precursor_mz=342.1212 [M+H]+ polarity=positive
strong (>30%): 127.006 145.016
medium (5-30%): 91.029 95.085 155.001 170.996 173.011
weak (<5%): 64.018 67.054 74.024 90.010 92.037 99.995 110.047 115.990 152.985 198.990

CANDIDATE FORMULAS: C12H22F2N3O2PS (+0.2 ppm), C14H20N3O5P (-0.4 ppm), C15H20ClN3O4 (-0.9 ppm), C15H26Cl2FNS (-2.3 ppm), C14H12FN9O (-2.8 ppm); 30 CHNOPSFCl formulas within 5 ppm
FORMULA: C15H20ClN3O4
FRAGMENTS: 170.996 C6H4ClN2O2+, 145.016 C5H6ClN2O+, 127.006 C5H4ClN2+
GROUPS: ester; methoxy; urea; pyridine; aryl chloride
SMILES: COC(=O)c1ncc(NC(=O)NCC2CCCC(C)O2)cc1Cl
INSTRUMENT: Orbitrap ID-X
COLLISION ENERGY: 60% (normalized)
